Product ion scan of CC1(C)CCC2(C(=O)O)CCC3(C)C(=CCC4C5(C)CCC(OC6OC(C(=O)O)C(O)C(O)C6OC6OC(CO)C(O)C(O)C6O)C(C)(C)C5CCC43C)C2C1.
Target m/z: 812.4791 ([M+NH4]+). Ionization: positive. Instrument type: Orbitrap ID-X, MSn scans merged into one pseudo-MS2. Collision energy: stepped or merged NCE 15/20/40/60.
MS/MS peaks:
dominant [30-100%]: [439.3567 [C30H47O2+]]
intermediate [5-30%]: [81.0699 [C6H9+]	95.0856 [C7H11+]	107.0856 [C8H11+]	109.1013 [C8H13+]	119.0857 [C9H11+]	121.1013 [C9H13+]	145.0492 [C6H9O4+]	147.1170 [C11H15+]	189.1640 [C14H21+]	191.1792 [C14H23+]	201.1641 [C15H21+]	203.1795 [C15H23+]	205.1950 [C15H25+]	247.1690 [C16H23O2+]	321.0816 [C12H17O10+]]
